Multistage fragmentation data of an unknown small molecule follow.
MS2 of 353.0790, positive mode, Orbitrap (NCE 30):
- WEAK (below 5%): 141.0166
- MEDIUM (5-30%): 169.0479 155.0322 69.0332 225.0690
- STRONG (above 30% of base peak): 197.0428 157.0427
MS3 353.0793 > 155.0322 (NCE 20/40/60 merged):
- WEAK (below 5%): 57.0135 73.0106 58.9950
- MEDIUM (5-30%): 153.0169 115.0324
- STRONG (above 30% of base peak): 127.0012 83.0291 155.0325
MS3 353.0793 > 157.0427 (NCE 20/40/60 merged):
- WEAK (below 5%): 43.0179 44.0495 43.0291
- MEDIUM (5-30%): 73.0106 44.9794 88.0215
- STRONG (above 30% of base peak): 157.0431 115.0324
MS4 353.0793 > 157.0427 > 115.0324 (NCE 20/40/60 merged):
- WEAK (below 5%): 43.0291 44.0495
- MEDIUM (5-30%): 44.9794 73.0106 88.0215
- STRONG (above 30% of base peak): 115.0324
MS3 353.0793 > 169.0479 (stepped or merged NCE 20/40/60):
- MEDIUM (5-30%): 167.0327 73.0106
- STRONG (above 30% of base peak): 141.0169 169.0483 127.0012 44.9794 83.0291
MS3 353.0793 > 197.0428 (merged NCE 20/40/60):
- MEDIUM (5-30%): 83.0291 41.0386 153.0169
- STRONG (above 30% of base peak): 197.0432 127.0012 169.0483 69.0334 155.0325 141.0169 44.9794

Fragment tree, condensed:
C16H18FN2O2S2+ -(C8H10N2O2S)-> C8H8FS+
C16H18FN2O2S2+ -(C10H9FOS)-> C6H9N2OS+ -(C2H2O)-> C4H7N2S+
C16H18FN2O2S2+ -(C7H8N2O2S)-> C9H10FS+
C16H18FN2O2S2+ -(C6H8N2OS)-> C10H10FOS+
adduct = [M+H]+
formula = C16H17FN2O2S2
smiles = CC(=O)c1sc(NC(=O)CCCSc2ccc(F)cc2)nc1C
